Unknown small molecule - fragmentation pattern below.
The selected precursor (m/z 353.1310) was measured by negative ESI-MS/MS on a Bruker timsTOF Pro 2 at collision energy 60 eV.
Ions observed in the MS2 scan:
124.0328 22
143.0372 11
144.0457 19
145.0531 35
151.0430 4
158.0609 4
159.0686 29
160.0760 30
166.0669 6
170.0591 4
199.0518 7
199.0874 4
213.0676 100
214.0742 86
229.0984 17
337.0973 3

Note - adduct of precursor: [M-H]-. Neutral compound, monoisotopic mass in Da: 354.1380. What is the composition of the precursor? C20H18FN2O3-. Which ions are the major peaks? 214.0742 C12H10N2O2-; 160.0760 C10H10NO-; 159.0686 C10H9NO-; 145.0531 C9H7NO-; 124.0328 C7H5FO-. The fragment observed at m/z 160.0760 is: C10H10NO-. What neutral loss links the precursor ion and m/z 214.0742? C8H8FO. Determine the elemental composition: C20H19FN2O3. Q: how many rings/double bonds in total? 12. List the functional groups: amide, lactam, benzene ring, aryl fluoride. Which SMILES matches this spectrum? CC1(C)C(=O)Nc2cc(C(=O)N3CCOc4cccc(F)c4C3)ccc21.
